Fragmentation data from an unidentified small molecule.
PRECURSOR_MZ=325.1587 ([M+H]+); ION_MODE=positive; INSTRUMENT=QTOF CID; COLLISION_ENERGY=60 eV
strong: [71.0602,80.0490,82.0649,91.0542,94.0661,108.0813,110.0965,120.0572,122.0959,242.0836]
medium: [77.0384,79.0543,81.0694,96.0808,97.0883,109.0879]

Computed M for [M+H]+: 325.1587 - 1.0073 = 324.1514
A 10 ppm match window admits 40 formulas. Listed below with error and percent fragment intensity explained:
C16H22ClFN4 -0.9 ppm, 100%
C14H18F2N6O +1.3 ppm, 100%
C16H24N2O3S +2.0 ppm, 100%
C10H25N6O2PS +5.2 ppm, 100%
Coverage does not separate C16H24N2O3S from C16H22ClFN4; the formula is C16H24N2O3S (+2.0 ppm, RDBE 6).
Which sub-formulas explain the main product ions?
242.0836 C11H16NO3S+, loss of C5H9N
122.0959 C8H12N+, loss of C8H13NO3S
120.0572 C8H8O+, loss of C8H17N2O2S
110.0965 C7H12N+, loss of C9H13NO3S
108.0813 C7H10N+, loss of C9H15NO3S
94.0661 C6H8N+, loss of C10H17NO3S
91.0542 C7H7+, loss of C9H18N2O3S
82.0649 C5H8N+, loss of C11H17NO3S
80.0490 C5H6N+, loss of C11H19NO3S
Rough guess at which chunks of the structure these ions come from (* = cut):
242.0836 *CCN(*)CCOc1cccc(S(C)(=O)=O)c1
120.0572 *CCOc1cccc(*)c1
110.0965 *CCCC1CNCC1*
108.0813 *CCCC1CNCC1*
Our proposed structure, CS(=O)(=O)c1cccc(OCCN2CCCC3CNCC32)c1, matches the formula C16H24N2O3S.
